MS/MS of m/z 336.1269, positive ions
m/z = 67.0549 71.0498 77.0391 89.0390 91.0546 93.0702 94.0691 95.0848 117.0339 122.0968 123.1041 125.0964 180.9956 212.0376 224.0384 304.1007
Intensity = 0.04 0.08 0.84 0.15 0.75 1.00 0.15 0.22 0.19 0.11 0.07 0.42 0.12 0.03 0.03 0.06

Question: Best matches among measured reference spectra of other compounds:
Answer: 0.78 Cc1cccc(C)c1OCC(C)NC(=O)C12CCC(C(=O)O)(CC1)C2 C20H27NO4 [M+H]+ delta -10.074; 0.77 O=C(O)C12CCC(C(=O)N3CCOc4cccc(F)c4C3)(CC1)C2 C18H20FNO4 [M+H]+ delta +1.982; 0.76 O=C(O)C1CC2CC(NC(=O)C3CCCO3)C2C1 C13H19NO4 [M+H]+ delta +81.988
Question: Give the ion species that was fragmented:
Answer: [M+H]+
Question: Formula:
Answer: C17H21NO4S
Question: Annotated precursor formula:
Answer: C17H22NO4S+
Question: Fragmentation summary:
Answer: 180.9956 C8H5O3S+; 125.0964 C8H13O+; 117.0339 C8H5O+; 95.0848 C7H11+; 93.0702 C7H9+; 91.0546 C7H7+; 89.0390 C7H5+; 77.0391 C6H5+
Question: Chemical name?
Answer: N-{3-methoxyspiro[3.3]heptan-1-yl}-N-methyl-1-benzofuran-7-sulfonamide
Question: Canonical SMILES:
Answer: COC1CC(N(C)S(=O)(=O)c2cccc3ccoc23)C12CCC2
Question: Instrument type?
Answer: Bruker timsTOF Pro 2
Question: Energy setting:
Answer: 20/40/60 eV combined
Question: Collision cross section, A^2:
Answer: 267.5
